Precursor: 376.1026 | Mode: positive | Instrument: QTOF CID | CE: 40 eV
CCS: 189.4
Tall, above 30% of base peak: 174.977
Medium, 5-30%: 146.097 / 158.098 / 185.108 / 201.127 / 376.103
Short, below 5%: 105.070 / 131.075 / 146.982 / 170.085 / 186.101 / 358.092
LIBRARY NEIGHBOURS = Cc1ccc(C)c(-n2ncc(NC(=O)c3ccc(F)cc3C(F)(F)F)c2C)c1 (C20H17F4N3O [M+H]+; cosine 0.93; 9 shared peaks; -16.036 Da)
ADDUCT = [M+H]+
CANDIDATE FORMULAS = C13H22N5O2PS2 (+0.2 ppm), C19H16ClF2N3O (+0.9 ppm), C9H19F2N7O3S2 (-1.5 ppm), C12H23Cl2N3O6 (-2.8 ppm), C9H19F5N3O5P (-7.8 ppm); 130 CHNOPSFCl formulas within 10 ppm
FORMULA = C19H16ClF2N3O
FRAGMENTS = 186.101 C11H12N3+; 174.977 C7H2ClF2O+; 146.982 C6H2ClF2+; 105.070 C8H9+
SMILES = Cc1ccc(C)c(-n2ncc(NC(=O)c3cc(F)c(F)cc3Cl)c2C)c1
NAME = 2-chloro-N-[1-(2,5-dimethylphenyl)-5-methyl-1H-pyrazol-4-yl]-4,5-difluorobenzamide
